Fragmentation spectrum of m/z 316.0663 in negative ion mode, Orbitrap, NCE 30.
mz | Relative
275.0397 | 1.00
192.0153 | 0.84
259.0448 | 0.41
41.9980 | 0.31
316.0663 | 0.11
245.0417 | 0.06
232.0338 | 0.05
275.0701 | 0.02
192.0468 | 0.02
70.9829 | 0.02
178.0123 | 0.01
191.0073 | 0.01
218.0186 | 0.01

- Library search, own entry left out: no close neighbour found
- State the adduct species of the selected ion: [M-H]-
- Molecular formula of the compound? C14H12FN5OS
- What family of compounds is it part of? Organoheterocyclic compounds > Azoles > Thiazoles
- What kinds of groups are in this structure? benzene ring; thiazole; aryl fluoride
- SMILES: CC(=NNc1nc(-c2ccc(F)cc2)cs1)c1nonc1C
- What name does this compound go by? N-[4-(4-Fluoro-phenyl)-3H-thiazol-2-ylidene]-N'-[1-(4-methyl-furazan-3-yl)-ethylidene]-hydrazine
